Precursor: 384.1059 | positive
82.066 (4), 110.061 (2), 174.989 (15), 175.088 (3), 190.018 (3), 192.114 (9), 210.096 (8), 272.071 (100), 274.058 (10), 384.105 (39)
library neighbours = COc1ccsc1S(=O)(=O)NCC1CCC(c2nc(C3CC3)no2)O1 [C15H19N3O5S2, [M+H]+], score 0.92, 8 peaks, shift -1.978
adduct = [M+H]+
formula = C16H21N3O4S2
precursor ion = C16H22N3O4S2+
fragments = 274.058 C11H16NO3S2+, 272.071 C10H14N3O4S+, 174.989 C6H7O2S2+
smiles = Cc1cc(S(=O)(=O)NCC2CCC(c3nc(C4CC4)no3)O2)sc1C
instrument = Bruker timsTOF Pro 2
collision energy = 20 eV
ccs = 186.5
